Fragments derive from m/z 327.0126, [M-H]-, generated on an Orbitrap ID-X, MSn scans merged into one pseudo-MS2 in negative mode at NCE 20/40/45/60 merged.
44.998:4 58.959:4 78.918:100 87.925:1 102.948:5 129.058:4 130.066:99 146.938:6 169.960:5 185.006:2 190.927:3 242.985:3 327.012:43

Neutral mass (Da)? 328.0211. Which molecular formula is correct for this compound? C16H13BrN2O. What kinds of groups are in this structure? lactam, benzene ring, aryl bromide. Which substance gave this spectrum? 2-(4-bromophenyl)-4-(4-methylphenyl)-2,4-dihydro-3H-pyrazol-3-one. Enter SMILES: Cc1ccc(C2C=NN(c3ccc(Br)cc3)C2=O)cc1.
